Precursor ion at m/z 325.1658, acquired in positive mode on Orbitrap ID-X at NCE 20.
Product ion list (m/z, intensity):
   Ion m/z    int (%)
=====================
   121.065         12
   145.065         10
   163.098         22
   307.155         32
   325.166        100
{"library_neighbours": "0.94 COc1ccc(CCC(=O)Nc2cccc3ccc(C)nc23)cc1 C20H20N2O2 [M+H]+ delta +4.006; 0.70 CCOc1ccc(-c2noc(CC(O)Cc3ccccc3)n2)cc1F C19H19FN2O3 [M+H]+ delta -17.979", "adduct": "[M+H]+", "formula": "C18H20N4O2", "precursor_ion": "C18H21N4O2+", "diagnostic_ions": "121.065 = methoxybenzyl", "name": "N-{2-ETHYL-[1,2,4]TRIAZOLO[1,5-A]PYRIDIN-8-YL}-3-(4-METHOXYPHENYL)PROPANAMIDE", "smiles": "CCc1nc2c(NC(=O)CCc3ccc(OC)cc3)cccn2n1"}
